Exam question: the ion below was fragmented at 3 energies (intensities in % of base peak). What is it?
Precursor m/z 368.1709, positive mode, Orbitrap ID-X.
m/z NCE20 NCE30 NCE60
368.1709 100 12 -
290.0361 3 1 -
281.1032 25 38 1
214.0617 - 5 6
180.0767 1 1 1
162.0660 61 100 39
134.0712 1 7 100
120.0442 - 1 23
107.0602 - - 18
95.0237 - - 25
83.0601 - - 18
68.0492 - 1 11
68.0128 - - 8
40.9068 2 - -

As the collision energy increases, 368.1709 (C19H22N5O3+) gives way to 134.0712 (C7H8N3+) as the dominant ion.
Precursor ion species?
[M+H]+
Top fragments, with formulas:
281.1032 C15H13N4O2+, 162.0660 C8H8N3O+, 134.0712 C7H8N3+, 120.0442 C7H6NO+, 107.0602 C6H7N2+, 68.0492 C4H6N+
What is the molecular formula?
C19H21N5O3
Best-matching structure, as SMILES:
Nc1nc(C2CC2)ncc1C(=O)Nc1cccc(C(=O)N2CCOCC2)c1
